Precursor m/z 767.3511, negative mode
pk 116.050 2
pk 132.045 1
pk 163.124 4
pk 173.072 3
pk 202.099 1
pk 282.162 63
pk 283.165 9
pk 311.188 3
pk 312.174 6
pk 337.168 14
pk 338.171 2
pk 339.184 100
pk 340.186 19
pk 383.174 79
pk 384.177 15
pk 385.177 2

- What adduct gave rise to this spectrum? [2M-H]-
- Neutral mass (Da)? 384.1798
- Which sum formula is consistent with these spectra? C20H24N4O4
- Best-matching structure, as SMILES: C1CCC(c2nn(C)cc2C(=O)Nc2ccc(C(=O)NCC(=O)O)cc2)CC1
- MS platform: Bruker timsTOF Pro 2
- Which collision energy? 60 eV
- CCS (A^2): 225.2
